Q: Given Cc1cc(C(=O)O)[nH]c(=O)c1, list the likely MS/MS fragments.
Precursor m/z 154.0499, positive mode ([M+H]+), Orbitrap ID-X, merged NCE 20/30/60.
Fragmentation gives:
53.038 100
154.050 75 C7H8NO3+
126.055 68 C6H8NO2+
108.044 47 C6H6NO+
80.049 8 C5H6N+
